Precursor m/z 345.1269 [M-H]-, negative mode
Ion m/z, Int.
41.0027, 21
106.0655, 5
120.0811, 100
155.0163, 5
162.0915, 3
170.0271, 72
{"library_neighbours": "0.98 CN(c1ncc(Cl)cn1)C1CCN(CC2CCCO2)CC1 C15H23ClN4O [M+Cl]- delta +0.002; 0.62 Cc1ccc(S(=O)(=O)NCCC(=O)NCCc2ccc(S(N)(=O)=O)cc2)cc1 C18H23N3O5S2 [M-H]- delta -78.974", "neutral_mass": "346.1351", "candidate_formulas": "C19H15FN6 (-0.1 ppm), C10H26N4O5S2 (-0.8 ppm), C10H18N8O6 (-2.2 ppm), C18H22N2O3S (-2.7 ppm), C15H24Cl2N4O (+4.2 ppm); 40 CHNOPSFCl formulas within 5 ppm", "formula": "C18H22N2O3S", "groups": "amide; sulfonamide; benzene ring", "smiles": "Cc1ccc(S(=O)(=O)NCCC(=O)Nc2c(C)cccc2C)cc1", "instrument": "Orbitrap ID-X", "collision_energy": "45% (normalized)"}
